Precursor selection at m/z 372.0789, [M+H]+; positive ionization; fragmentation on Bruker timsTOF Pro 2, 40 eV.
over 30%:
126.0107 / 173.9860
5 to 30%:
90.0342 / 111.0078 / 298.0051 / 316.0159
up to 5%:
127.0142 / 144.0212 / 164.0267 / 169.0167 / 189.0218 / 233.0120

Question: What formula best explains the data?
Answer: C15H18ClN3O4S
Question: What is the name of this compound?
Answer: 5-(tert-butylsulfamoyl)-N-[(3-chloropyridin-2-yl)methyl]furan-2-carboxamide
Question: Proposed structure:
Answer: c1(CNC(=O)c2ccc(S(=O)(=O)NC(C)(C)C)o2)ncccc1Cl
